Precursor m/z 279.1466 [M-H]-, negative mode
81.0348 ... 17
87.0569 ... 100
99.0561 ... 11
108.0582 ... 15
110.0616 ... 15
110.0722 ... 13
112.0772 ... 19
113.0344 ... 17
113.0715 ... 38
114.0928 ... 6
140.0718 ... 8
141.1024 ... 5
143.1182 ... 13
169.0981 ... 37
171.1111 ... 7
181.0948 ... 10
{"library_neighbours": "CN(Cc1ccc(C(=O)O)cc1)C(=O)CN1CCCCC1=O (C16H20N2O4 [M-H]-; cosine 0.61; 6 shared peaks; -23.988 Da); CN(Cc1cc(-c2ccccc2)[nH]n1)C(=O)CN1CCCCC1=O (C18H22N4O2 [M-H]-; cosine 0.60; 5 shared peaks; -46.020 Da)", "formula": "C13H20N4O3", "smiles": "CN(Cc1ncc[nH]1)C(=O)CN1CCCCC(O)C1=O", "instrument": "Bruker timsTOF Pro 2", "collision_energy": "60 eV", "ccs": "162.4"}
